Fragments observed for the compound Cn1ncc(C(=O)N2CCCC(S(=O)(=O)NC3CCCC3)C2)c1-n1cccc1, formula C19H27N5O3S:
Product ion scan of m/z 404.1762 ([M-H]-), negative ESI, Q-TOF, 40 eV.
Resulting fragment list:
229.104 24
148.044 999 C5H10NO2S-
64.971 209 HO2S-
63.963 187 O2S-
Ion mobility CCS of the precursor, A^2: 192.5
